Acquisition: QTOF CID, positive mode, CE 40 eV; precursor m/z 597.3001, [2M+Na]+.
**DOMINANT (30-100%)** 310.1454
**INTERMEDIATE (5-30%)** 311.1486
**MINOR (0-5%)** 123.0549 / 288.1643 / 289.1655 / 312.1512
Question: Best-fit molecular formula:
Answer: C14H25NO3S
Question: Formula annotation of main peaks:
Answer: 310.1454 C14H25NNaO3S+
